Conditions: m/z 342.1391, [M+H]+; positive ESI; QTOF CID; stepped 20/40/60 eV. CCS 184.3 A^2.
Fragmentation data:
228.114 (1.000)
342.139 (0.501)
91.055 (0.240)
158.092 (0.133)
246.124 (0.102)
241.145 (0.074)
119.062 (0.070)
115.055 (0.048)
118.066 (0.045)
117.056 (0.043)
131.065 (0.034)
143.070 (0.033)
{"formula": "C17H19N5OS", "groups": "amide; benzene ring; thiazole", "smiles": "Cc1nc(C(=O)N(C)c2nccs2)nn1-c1ccccc1C(C)C"}
